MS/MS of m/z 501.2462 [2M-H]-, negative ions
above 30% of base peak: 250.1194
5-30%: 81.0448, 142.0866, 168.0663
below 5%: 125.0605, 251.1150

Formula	C12H17N3O3
Fragments	250.1194 C12H16N3O3-; 168.0663 C8H10NO3-; 142.0866 C7H12NO2-; 81.0448 C4H5N2-
Rdbe	6
Smiles	Cc1[nH]ncc1C(=O)NC1CCC(C(=O)O)CC1
Instrument	Bruker timsTOF Pro 2
Collision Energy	20/40/60 eV combined
Ccs	223.1
